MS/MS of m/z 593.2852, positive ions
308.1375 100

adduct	[2M+Na]+
formula	C16H19N3O2
fragments	308.1375 C16H19N3NaO2+
instrument	Bruker timsTOF Pro 2
collision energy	stepped 20/40/60 eV
ccs	251.2
